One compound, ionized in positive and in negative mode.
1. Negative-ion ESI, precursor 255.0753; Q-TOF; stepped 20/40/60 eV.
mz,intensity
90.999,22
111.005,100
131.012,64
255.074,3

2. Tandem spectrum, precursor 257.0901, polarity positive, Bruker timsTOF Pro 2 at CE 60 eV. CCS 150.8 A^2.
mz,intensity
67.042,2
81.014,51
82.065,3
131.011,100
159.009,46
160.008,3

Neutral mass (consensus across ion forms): 256.0826 from 255.0753 as [M-H]-, 256.0828 from 257.0901 as [M+H]+
- Based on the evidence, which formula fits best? C12H11F3N2O
- Main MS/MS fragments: from the [M+H]+ precursor, 131.011 C6H2F3+; 82.065 C5H8N+
- What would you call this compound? N-(1-cyanobutan-2-yl)-2,4,5-trifluorobenzamide
- Output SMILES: CCC(CC#N)NC(=O)c1cc(F)c(F)cc1F
